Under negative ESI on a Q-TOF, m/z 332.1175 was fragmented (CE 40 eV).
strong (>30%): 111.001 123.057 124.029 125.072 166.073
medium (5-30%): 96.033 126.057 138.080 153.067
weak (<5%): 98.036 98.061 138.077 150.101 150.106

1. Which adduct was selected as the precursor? [M-H]-
2. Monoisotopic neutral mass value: 333.1244
3. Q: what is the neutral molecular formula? C17H20ClN3O2
4. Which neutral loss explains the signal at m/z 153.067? C10H10ClN
5. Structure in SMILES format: Cc1noc(C(C)C)c1NC(=O)N1CCC1c1ccc(Cl)cc1
